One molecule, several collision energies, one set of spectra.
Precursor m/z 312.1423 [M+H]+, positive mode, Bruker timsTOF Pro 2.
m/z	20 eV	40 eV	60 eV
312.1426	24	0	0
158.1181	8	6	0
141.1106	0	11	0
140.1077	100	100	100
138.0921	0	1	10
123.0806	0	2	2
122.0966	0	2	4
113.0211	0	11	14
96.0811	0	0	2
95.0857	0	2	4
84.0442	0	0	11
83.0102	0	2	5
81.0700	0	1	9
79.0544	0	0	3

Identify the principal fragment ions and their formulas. 140.1077 C8H14NO+, 113.0211 C3H4F3O+, 84.0442 C4H6NO+
Write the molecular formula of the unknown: C13H20F3NO4
Which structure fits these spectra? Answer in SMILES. C(F)(F)(F)COCCC(=O)N1CCCCC1CCC(=O)O
Identify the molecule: 3-{1-[3-(2,2,2-trifluoroethoxy)propanoyl]piperidin-2-yl}propanoic acid
